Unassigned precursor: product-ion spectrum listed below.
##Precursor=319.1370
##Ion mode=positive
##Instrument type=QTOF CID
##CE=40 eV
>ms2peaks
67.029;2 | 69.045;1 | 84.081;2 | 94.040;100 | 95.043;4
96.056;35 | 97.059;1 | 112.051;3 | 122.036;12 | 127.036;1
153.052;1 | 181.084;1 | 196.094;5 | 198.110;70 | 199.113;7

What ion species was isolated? [M+H]+. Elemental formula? C16H16F2N4O. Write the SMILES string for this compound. Nc1nccnc1C(=O)N1CCC(c2ccc(F)c(F)c2)CC1.
